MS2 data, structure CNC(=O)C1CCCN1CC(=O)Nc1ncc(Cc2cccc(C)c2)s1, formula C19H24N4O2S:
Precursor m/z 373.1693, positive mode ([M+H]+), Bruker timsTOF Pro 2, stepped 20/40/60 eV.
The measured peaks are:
70.0667 = 19 (C4H8N+); 110.0611 = 23 (C6H8NO+); 141.1032 = 58 (C7H13N2O+);
205.0802 = 28 (C11H13N2S+); 314.1335 = 80 (C17H20N3OS+); 373.1700 = 100 (C19H25N4O2S+)
CCS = 194.9
